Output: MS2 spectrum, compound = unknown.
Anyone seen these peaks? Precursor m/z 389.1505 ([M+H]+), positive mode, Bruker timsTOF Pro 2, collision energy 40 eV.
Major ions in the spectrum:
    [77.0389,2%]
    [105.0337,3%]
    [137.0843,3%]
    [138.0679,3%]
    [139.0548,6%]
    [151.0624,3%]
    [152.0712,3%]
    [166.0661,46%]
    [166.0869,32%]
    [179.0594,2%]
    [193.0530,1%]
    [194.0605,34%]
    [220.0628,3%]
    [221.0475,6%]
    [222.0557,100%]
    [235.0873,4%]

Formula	C23H20N2O4
Groups	amide; methoxy; benzene ring
Smiles	COc1ccc(N(C)C(=O)c2ccc3noc(-c4ccccc4)c3c2)cc1OC
